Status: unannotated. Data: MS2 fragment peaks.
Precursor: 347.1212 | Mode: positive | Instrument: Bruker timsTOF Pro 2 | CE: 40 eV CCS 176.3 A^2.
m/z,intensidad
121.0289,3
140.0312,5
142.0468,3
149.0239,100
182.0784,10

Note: [M+H]+ assumed; M = 347.1212 - 1.0073 = 346.1139 Da.
Elemental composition C18H16F2N2O3 (+3.0 ppm, RDBE 11), picked from 89 formulas within 10 ppm.
Sub-formulas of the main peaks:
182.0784 C10H10F2N+, loss of C8H7NO3
149.0239 C8H5O3+, loss of C10H12F2N2
140.0312 C7H4F2N+, loss of C11H13NO3
Suggested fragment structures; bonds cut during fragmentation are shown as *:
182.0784 *C1CCN(c2c(F)cccc2F)C1
149.0239 *C(=O)c1cccc2c1OCO2
Verdict: O=C(NC1CCN(c2c(F)cccc2F)C1)c1cccc2c1OCO2 (formula C18H16F2N2O3).
